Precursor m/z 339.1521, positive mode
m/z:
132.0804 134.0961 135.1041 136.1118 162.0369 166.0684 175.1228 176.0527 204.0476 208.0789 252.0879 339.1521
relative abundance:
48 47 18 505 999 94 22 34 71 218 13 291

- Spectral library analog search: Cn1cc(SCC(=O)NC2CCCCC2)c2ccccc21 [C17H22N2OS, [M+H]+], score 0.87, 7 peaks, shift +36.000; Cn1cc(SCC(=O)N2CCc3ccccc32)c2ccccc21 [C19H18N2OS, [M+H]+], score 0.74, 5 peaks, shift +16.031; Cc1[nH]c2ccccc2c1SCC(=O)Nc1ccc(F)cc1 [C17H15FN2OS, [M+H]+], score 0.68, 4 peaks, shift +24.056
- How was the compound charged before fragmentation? [M+H]+
- Composition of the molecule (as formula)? C20H22N2OS
- Peak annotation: 208.0789 C11H14NOS+, 204.0476 C11H10NOS+, 166.0684 C9H12NS+, 162.0369 C9H8NS+, 136.1118 C9H14N+
- Assigned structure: Cc1cc(C)c(NC(=O)CSc2cn(C)c3ccccc23)c(C)c1
- Instrument: Orbitrap ID-X
- Collision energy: 20% (normalized)
